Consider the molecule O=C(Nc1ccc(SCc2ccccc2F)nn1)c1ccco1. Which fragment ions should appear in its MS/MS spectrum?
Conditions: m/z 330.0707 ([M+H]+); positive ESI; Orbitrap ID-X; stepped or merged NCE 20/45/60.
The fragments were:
Intense, over 30%: 95.0124	330.0706 | Moderate, 5 to 30%: 44.9791	109.0444	141.0166	221.0255	312.0605 | Faint, up to 5%: 94.0283	237.0493
